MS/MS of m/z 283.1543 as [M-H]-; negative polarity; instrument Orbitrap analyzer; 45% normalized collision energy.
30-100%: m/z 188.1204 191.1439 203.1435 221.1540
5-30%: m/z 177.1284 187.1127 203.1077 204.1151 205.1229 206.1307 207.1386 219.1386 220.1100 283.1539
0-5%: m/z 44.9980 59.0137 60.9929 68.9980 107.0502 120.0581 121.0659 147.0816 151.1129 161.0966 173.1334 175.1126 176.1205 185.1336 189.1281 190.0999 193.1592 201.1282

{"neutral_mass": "284.1624", "fragments": "221.1540 C14H21O2-, 219.1386 C14H19O2-, 207.1386 C13H19O2-, 206.1307 C13H18O2-, 205.1229 C13H17O2-, 203.1435 C14H19O-, 191.1439 C13H19O-, 188.1204 C13H16O-", "formula": "C15H24O5", "groups": "carboxylic acid, alcohol", "smiles": "CC1(C)CCCC2(C)C1C(O)C=C(CO)C2(O)C(=O)O"}
